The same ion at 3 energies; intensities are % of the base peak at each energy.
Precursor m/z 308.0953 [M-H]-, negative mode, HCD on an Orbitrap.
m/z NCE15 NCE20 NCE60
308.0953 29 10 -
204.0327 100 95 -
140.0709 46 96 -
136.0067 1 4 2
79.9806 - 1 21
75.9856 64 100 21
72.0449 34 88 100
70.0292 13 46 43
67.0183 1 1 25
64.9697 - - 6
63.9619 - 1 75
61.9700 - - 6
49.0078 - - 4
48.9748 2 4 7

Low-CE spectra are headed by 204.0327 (C7H10NO4S-); high-CE spectra are headed by 72.0449 (C3H6NO-).
Fragments: 204.0327 C7H10NO4S-, 140.0709 C7H10NO2-, 79.9806 H2NO2S-, 75.9856 CH2NOS-, 72.0449 C3H6NO-, 70.0292 C3H4NO-, 67.0183 C4H3O-, 63.9619 O2S-
Formula: C15H19NO4S
Smiles: CC(O)(CNS(=O)(=O)CCc1ccccc1)c1ccco1
